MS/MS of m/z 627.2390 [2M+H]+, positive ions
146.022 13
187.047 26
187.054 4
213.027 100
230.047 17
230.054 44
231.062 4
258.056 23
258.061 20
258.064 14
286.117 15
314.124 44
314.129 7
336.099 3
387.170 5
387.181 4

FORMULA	C13H14F3N5O
INSTRUMENT	Bruker timsTOF Pro 2
COLLISION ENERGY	stepped 20/40/60 eV
